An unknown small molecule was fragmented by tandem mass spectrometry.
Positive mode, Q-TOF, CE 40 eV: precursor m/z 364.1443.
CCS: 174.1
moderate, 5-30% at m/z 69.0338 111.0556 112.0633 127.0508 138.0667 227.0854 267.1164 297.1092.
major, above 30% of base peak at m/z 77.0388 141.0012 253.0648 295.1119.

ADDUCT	[M+H]+
FORMULA	C16H21N5O3S
SMILES	CC(Cn1cncn1)C(=O)N1CCN(S(=O)(=O)c2ccccc2)CC1
NAME	1-[4-(benzenesulfonyl)piperazin-1-yl]-2-methyl-3-(1H-1,2,4-triazol-1-yl)propan-1-one
